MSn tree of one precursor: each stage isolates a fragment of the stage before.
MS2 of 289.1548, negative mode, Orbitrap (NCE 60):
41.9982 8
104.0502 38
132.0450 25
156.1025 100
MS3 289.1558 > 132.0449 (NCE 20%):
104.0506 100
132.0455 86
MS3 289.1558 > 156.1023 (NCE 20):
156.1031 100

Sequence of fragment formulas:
C16H21N2O3- -(C8H15NO2)-> C8H6NO-
C16H21N2O3- -(C8H7NO)-> C8H14NO2-
{"adduct": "[M-H]-", "formula": "C16H22N2O3", "smiles": "O=C(O)CCC1CCCN(C(=O)CCc2cccnc2)C1"}
